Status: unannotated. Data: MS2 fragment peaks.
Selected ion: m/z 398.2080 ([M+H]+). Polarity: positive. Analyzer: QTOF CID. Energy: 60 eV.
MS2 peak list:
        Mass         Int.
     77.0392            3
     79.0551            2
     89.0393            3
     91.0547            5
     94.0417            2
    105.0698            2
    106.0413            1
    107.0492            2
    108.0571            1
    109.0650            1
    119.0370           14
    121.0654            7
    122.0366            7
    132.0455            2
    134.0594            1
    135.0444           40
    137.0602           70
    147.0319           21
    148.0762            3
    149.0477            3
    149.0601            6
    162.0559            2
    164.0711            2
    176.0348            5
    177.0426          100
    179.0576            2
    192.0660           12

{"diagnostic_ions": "91.0547 = benzyl/tropylium; 77.0392 = phenyl", "formula": "C22H27N3O4", "groups": "amide; methoxy; urea; benzene ring", "smiles": "COc1cc(CNC(=O)N2CC(C)(C)C2c2ccccc2)ccc1OCC(N)=O"}
